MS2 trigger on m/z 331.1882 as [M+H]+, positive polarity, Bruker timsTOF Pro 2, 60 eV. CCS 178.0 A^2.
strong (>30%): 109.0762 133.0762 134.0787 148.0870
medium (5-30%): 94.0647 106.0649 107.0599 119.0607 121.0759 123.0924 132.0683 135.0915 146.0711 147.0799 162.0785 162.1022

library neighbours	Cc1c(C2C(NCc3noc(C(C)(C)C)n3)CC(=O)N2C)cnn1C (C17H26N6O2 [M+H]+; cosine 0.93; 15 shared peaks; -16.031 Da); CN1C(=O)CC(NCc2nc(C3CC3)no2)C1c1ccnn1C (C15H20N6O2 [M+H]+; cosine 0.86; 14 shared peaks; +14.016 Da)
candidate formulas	C16H22N6O2 (+1.5 ppm), C15H27ClN4O2 (-4.0 ppm), C9H27N6O5P (+8.7 ppm); 36 CHNOPSFCl formulas within 10 ppm
formula	C16H22N6O2
groups	lactam; secondary amine; pyrazole
smiles	Cc1c(C2C(NCc3nc(C4CC4)no3)CC(=O)N2C)cnn1C
